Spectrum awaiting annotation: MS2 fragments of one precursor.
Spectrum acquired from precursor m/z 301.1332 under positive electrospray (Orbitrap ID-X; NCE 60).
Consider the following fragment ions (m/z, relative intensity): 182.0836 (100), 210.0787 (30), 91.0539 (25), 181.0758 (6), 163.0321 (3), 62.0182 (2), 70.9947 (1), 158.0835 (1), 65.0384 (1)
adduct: [M+H]+
neutral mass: 300.1263
precursor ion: C20H17N2O+
formula: C20H16N2O
groups: benzene ring; imidazole
smiles: c1ccc(COc2ccc(-c3nc4ccccc4[nH]3)cc2)cc1
